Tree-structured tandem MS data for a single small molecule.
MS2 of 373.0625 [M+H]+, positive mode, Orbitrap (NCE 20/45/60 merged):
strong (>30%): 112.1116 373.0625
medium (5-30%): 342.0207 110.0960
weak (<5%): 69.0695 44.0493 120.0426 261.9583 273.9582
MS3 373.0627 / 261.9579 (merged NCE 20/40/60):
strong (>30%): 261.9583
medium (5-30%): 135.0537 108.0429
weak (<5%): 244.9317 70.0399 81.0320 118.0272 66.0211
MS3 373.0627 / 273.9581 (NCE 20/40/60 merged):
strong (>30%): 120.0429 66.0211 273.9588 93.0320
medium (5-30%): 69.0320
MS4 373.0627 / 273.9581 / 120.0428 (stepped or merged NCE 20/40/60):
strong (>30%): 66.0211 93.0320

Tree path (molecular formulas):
C12H18IN6+, minus C7H13N gives C5H5IN5+
C12H18IN6+, minus C6H13N gives C6H5IN5+
{"formula": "C12H17IN6", "smiles": "CN1CCC(Cn2nc(I)c3c(N)ncnc32)CC1"}
